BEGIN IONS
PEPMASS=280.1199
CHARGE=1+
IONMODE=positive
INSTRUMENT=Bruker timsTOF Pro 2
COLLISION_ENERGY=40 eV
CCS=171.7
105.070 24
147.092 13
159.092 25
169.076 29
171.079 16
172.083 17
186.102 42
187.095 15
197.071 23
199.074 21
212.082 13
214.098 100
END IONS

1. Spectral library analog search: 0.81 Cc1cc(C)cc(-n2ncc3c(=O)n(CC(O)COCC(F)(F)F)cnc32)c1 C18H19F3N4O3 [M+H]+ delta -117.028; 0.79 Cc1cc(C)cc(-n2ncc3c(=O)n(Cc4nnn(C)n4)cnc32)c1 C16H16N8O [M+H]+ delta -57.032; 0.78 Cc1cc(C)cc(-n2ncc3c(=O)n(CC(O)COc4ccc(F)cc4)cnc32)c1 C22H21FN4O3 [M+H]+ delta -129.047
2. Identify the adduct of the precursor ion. [M+H]+
3. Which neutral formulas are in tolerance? C12H22FNOS2 (-0.2 ppm), C15H13N5O (+2.2 ppm), C10H13F4N5 (+6.9 ppm); 19 CHNOPSFCl formulas within 10 ppm
4. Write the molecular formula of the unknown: C15H13N5O
5. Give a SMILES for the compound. Cc1cc(C)cc(-n2ncc3c(=O)n(CC#N)cnc32)c1
